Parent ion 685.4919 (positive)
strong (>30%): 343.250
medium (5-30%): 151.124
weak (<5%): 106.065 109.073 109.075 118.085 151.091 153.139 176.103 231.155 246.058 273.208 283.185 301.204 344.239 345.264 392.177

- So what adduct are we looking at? [2M+H]+
- Neutral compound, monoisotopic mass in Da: 342.2420
- Best-fit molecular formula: C20H30N4O
- Major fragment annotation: 343.250 C20H31N4O+, 151.124 C9H15N2+, 109.075 C6H9N2+
- What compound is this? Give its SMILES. Cc1c(C(C)NCc2ccc(NC(=O)C(C)C)cc2)cnn1C(C)C
- Which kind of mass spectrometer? Bruker timsTOF Pro 2
- Which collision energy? stepped 20/40/60 eV
- Collision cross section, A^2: 284.5
